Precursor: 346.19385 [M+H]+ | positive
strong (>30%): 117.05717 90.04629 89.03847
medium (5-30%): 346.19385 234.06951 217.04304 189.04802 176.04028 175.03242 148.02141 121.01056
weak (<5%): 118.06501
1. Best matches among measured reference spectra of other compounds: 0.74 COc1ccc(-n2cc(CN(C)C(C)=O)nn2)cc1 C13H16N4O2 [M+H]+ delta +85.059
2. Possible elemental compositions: C9H25F2N9OS (-1.5 ppm), C10H27N5O8 (+1.8 ppm), C19H27N3OS (-2.6 ppm), C13H26F3N3O4 (-2.8 ppm); 20 CHNOPSFCl formulas within 5 ppm
3. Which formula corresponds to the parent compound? C19H27N3OS
4. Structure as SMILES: CC(C)(C)CC(C)(C)NC(=O)CSc1ncc(-c2ccccc2)[nH]1
5. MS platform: Orbitrap ID-X, MSn scans merged into one pseudo-MS2
6. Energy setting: merged NCE 20/30/40/60
